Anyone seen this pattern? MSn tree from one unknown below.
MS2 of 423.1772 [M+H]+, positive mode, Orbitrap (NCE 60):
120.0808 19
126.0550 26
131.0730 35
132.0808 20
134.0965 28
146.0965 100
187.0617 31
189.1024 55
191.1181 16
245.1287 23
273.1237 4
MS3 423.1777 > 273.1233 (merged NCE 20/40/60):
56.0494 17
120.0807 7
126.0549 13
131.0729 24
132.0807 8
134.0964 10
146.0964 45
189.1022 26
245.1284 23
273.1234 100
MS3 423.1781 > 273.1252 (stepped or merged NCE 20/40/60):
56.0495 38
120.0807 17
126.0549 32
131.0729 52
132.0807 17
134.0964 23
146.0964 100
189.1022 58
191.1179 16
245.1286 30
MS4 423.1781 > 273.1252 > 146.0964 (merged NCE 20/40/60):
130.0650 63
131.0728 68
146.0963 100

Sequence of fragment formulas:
C21H23N6O4+ -(C6H6N4O)-> C15H17N2O3+ -(C5H5NO3)-> C10H12N+
formula: C21H22N6O4
smiles: C(CC(=O)Nc1ccc2[nH]c(=O)[nH]c2n1)C(=O)N1CCN(c2ccc(C)cc2)C(=O)C1
